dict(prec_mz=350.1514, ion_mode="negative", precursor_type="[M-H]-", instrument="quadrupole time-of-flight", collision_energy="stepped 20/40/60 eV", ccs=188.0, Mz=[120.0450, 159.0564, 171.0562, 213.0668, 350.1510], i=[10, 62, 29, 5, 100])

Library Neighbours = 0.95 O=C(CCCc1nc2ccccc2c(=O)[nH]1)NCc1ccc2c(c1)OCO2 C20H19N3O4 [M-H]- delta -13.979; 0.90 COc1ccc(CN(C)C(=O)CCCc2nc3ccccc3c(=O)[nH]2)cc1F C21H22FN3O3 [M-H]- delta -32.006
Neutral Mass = 351.1583
Formula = C20H21N3O3
Precursor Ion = C20H20N3O3-
Fragments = 213.0668 C12H9N2O2-; 171.0562 C10H7N2O-; 159.0564 C9H7N2O-; 120.0450 C7H6NO-
Rdbe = 12
Smiles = COc1ccc(CNC(=O)CCCc2nc3ccccc3c(=O)[nH]2)cc1
Name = N-[(4-methoxyphenyl)methyl]-4-(4-oxo-3,4-dihydroquinazolin-2-yl)butanamide
